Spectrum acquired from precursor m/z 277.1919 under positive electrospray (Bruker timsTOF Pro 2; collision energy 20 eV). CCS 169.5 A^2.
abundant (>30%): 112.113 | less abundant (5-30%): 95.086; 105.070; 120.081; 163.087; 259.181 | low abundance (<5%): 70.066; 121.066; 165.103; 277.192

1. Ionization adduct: [M+H]+
2. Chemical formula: C16H24N2O2
3. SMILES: CCC1(CNC(=O)NCc2cccc(CO)c2)CCC1
